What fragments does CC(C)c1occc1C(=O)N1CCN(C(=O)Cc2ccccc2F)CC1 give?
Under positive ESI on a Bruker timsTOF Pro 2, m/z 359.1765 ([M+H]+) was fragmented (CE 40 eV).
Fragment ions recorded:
m/z (Th);I [%];label
79.056;3.7;
81.071;5.3;C6H9+
109.046;10.5;C7H6F+
109.066;3.8;
137.061;100.0;
